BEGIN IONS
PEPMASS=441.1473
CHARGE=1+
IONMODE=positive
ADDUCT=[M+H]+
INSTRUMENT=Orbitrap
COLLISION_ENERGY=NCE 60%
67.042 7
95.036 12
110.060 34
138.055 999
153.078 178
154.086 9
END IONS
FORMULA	C23H24N2O5S
SMILES	COc1ccc(OC)c(NS(=O)(=O)c2ccc(NC(=O)CCc3ccccc3)cc2)c1
